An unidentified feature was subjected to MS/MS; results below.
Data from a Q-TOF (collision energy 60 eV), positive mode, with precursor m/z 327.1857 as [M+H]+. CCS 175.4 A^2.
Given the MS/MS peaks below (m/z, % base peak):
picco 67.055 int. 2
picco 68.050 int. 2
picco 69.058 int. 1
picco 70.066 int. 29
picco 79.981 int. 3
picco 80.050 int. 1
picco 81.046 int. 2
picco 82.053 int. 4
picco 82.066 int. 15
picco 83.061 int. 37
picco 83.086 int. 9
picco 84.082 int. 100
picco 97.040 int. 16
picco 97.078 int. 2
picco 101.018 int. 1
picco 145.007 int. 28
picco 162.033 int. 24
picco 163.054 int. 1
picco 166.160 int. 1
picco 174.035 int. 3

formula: C15H26N4O2S
smiles: Cn1nccc1S(=O)(=O)NCC1CCCN1C1CCCCC1
